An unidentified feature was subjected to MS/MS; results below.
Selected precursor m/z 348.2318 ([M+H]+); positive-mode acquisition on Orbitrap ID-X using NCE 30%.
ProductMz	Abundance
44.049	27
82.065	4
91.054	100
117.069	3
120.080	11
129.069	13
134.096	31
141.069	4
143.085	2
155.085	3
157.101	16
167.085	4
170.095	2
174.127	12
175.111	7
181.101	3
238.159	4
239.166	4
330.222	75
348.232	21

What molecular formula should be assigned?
C24H29NO
functional_groups:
alcohol; tertiary amine; benzene ring; alkyne
In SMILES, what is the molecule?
c1(C(O)(CC#CCN(C)Cc2ccccc2)C2CCCC2)ccccc1
